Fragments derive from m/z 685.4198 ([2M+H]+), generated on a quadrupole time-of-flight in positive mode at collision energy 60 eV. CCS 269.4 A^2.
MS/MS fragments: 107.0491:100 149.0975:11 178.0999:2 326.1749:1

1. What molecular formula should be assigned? C19H26N4O2
2. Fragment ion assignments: 149.0975 C10H13O+, 107.0491 C7H7O+
3. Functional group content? lactam; secondary amine; benzene ring; pyrazole
4. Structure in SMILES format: CC(C)Oc1ccc(CNC2CCC(=O)NC2c2cnn(C)c2)cc1
